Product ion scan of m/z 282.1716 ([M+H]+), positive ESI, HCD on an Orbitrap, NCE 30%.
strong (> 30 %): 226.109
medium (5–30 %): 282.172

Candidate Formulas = C16H19N5 (+1.0 ppm), C13H28FNS2 (-1.4 ppm), C12H24FNO5 (+1.7 ppm), C8H23N7O2S (+3.3 ppm); 5 CHNOPSFCl formulas within 5 ppm
Formula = C16H19N5
Neutral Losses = C4H8 (butene) to 226.109
Smiles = Cc1ccc(-c2nn(C(C)(C)C)c3ncnc(N)c23)cc1
